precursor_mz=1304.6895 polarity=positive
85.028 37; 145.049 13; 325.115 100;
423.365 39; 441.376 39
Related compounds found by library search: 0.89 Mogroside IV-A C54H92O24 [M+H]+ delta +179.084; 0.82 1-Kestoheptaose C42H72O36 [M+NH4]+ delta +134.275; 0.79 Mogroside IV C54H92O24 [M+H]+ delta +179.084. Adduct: [M+NH4]+. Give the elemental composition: C60H102O29. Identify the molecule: Isomogroside V. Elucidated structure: CC(CCC(OC1OC(COC2OC(CO)C(O)C(O)C2O)C(O)C(O)C1OC1OC(CO)C(O)C(O)C1O)C(C)(C)O)C1CCC2(C)C3CC=C4C(CCC(OC5OC(CO)C(OC6OC(CO)C(O)C(O)C6O)C(O)C5O)C4(C)C)C3(C)C(O)CC12C. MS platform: Orbitrap ID-X, MSn scans merged into one pseudo-MS2. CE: merged NCE 15/20/40/60.
